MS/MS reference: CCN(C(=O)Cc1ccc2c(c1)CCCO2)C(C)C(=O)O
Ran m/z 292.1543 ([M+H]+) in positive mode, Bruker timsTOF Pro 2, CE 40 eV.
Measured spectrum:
Product m/z;Int.
72.081;17.9
91.055;7.7
118.087;9.3
119.050;15.2
147.081;100.0
Collision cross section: 170.3
